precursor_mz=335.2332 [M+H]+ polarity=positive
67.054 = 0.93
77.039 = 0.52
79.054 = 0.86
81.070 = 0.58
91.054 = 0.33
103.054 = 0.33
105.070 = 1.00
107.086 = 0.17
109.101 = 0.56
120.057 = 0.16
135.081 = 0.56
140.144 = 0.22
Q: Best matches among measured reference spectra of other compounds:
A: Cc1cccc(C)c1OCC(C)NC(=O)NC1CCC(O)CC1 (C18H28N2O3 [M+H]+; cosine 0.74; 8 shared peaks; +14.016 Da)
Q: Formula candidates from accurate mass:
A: C19H30N2O3 (+0.8 ppm), C19H33ClF2 (+6.1 ppm), C17H27FN6 (-6.6 ppm); 15 CHNOPSFCl formulas within 10 ppm
Q: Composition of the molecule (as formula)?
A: C19H30N2O3
Q: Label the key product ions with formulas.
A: 135.081 C9H11O+, 105.070 C8H9+, 81.070 C6H9+, 79.054 C6H7+, 67.054 C5H7+
Q: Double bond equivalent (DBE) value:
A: 6
Q: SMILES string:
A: COc1ccccc1CCNC(=O)N(C)CC1(O)CCCCCC1
Q: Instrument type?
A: Bruker timsTOF Pro 2
Q: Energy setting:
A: 60 eV
Q: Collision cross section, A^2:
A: 182.0
